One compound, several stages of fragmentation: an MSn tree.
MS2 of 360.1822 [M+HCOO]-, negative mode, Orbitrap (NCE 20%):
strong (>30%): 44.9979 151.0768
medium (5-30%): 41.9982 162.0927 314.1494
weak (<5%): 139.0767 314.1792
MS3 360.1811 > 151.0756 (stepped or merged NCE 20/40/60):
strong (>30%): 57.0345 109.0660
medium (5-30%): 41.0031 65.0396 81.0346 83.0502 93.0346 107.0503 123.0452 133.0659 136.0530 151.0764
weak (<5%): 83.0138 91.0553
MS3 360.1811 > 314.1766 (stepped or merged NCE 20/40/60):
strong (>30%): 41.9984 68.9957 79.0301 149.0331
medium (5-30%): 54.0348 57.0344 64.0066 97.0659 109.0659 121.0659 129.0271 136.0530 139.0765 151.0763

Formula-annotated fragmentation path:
C20H26NO5- -(C11H15NO3)-> C9H11O2-
C20H26NO5- -(CH2O2)-> C19H24NO3-
FORMULA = C19H25NO3
SMILES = CCC(C(=O)NCCC(O)c1cc(C)oc1C)c1ccccc1
